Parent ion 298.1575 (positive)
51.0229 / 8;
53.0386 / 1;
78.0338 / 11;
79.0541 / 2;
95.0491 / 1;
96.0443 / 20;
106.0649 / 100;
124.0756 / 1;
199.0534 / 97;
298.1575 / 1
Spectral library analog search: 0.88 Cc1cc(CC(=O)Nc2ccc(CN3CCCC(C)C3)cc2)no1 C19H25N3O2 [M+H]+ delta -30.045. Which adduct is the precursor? [M+H]+. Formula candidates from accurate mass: C15H24NO3P (+2.8 ppm), C14H23N3O2S (-2.9 ppm), C14H20FN3O3 (+4.6 ppm), C14H20F5N (-4.6 ppm); 10 CHNOPSFCl formulas within 5 ppm. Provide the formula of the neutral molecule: C14H23N3O2S. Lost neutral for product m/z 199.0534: C6H13N. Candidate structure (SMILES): CC1CCN(S(=O)(=O)N(C)C(C)c2ccccn2)CC1. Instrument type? Orbitrap ID-X, MSn scans merged into one pseudo-MS2. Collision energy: merged NCE 15/20/40/60.
